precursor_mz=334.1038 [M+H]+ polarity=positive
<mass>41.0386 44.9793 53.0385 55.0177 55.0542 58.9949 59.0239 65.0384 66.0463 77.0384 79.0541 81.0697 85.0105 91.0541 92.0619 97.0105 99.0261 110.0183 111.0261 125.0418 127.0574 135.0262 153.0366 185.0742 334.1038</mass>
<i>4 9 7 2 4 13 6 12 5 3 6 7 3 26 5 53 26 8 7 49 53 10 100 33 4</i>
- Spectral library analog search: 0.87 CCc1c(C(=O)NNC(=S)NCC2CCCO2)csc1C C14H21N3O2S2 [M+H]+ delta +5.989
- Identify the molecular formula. C16H19N3OS2
- Loss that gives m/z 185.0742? C8H7NS
- SMILES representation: CCc1c(C(=O)NNC(=S)NCc2ccccc2)csc1C
- Compound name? N-benzyl-2-[(4-ethyl-5-methyl-3-thienyl)carbonyl]hydrazinecarbothioamide
- Instrument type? Orbitrap ID-X, MSn scans merged into one pseudo-MS2
- CE: merged NCE 15/20/40/60
